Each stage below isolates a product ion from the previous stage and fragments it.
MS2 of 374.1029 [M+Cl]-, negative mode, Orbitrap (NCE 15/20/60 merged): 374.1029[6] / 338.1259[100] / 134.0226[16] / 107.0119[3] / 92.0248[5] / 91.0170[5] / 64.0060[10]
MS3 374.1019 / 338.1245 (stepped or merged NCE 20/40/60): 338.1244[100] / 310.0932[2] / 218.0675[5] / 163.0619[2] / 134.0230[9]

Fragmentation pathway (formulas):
C17H17ClN5O3-, minus ClH gives C17H16N5O3-
- What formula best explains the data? C17H17N5O3
- SMILES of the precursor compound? CCOc1nccn2c(CNC(=O)c3ccc(C(C)=O)cc3)nnc12
